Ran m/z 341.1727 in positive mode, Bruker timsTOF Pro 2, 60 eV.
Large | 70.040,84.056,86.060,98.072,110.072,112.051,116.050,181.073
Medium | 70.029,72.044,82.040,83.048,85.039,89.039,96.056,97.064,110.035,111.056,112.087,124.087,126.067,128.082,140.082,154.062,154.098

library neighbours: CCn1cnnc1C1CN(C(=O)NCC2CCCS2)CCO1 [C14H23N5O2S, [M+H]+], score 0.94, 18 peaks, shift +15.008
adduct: [M+H]+
candidate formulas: C12H23F3N6S (-0.8 ppm), C17H20N6O2 (+1.9 ppm), C15H30Cl2N2O2 (-8.8 ppm), C22H20N4 (-9.9 ppm); 50 CHNOPSFCl formulas within 10 ppm
formula: C17H20N6O2
smiles: CCn1cnnc1C1CN(C(=O)NCc2cccc(C#N)c2)CCO1
